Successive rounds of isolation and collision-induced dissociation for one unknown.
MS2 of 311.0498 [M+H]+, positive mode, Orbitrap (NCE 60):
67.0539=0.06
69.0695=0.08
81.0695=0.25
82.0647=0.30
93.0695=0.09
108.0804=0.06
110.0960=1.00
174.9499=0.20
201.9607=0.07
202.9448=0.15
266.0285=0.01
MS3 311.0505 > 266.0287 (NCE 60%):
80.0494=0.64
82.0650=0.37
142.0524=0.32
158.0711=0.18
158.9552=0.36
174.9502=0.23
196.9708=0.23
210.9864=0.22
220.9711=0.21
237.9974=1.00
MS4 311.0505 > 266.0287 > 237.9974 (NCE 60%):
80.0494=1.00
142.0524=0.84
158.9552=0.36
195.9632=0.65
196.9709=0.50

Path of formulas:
C12H16BrN4O+ -(CH3NO)-> C11H13BrN3+ -(C2H4)-> C9H9BrN3+
1. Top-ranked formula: C12H15BrN4O
2. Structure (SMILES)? O=C(NC12CCCC1NCC2)c1ncc(Br)cn1
